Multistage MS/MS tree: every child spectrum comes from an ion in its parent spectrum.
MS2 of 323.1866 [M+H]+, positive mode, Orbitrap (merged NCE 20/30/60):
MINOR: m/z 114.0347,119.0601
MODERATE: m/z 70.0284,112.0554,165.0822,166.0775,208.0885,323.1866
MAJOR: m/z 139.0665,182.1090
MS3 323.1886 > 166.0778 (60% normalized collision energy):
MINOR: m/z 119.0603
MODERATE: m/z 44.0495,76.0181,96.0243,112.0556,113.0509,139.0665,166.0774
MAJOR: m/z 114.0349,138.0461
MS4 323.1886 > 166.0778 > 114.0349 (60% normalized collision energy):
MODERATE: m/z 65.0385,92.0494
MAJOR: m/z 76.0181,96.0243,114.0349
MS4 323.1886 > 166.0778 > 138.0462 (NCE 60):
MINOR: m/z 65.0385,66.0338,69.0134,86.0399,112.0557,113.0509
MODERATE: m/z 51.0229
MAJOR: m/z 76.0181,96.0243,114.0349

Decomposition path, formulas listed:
C16H24FN4O2+ -(C8H15NO2)-> C8H9FN3+ -(C2H4)-> C6H5FN3+
Which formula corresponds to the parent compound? C16H23FN4O2. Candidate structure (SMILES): CC1(CNC(=O)N2CCN(c3ncccc3F)CC2)CCOC1.
